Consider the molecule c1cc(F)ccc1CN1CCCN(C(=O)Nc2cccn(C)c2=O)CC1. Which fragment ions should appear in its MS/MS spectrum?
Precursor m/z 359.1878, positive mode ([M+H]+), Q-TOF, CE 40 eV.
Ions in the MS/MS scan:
151.050 (100%) (C7H7N2O2+)
109.045 (93%) (C7H6F+)
209.145 (44%) (C12H18FN2+)
99.092 (9%) (C5H11N2+)
189.139 (9%) (C12H17N2+)
123.056 (7%) (C6H7N2O+)
207.093 (6%) (C11H12FN2O+)
95.061 (4%) (C5H7N2+)
181.112 (2%) (C10H14FN2+)
